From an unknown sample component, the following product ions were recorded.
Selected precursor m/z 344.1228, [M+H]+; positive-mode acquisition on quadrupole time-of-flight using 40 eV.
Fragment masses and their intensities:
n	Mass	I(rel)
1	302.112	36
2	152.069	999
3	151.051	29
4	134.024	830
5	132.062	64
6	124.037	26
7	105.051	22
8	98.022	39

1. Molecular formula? C15H16F3N3O3
2. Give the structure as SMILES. CC(=O)N1CC(NC(=O)c2cc(C#N)oc2C)CCC1C(F)(F)F
3. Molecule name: N-[1-acetyl-6-(trifluoromethyl)piperidin-3-yl]-5-cyano-2-methylfuran-3-carboxamide
